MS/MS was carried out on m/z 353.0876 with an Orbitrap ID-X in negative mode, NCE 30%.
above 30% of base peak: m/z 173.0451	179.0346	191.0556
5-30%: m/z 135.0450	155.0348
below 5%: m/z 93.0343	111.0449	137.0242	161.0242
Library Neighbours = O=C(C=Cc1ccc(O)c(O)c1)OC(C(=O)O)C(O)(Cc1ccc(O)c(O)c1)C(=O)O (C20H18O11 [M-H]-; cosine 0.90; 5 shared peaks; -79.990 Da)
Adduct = [M-H]-
Neutral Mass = 354.0951
Candidate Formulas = C16H18O9 (-0.6 ppm), C20H19ClN2S (-2.5 ppm), C13H19FO10 (-3.8 ppm); 57 CHNOPSFCl formulas within 5 ppm
Formula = C16H18O9
Fragments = 191.0556 C7H11O6-; 179.0346 C9H7O4-; 173.0451 C7H9O5-; 155.0348 C7H7O4-; 137.0242 C7H5O3-; 135.0450 C8H7O2-; 93.0343 C6H5O-
Diagnostic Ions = 191.0556 = quinate; 179.0346 = caffeate
Class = Alcohols and polyols
Np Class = Shikimates and Phenylpropanoids > Phenylpropanoids (C6-C3)
Smiles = O=C(C=Cc1ccc(O)c(O)c1)OC1C(O)CC(O)(C(=O)O)CC1O
Reported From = Prunus domestica, Morus alba, Cynara cardunculus, Coffea canephora and 22 more
